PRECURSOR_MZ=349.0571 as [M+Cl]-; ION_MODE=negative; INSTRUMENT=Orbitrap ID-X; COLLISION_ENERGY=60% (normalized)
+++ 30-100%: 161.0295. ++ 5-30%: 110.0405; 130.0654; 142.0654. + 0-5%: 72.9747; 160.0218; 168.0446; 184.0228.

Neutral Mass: 314.0889
Candidate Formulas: C12H24ClO3PS (+1.5 ppm), C9H14ClF3N6O (+2.3 ppm), C17H15FN2OS (-3.9 ppm), C7H19ClN8S2 (+4.6 ppm); 36 CHNOPSFCl formulas within 5 ppm
Formula: C17H15FN2OS
Smiles: Cc1[nH]c2ccccc2c1SCC(=O)Nc1ccc(F)cc1
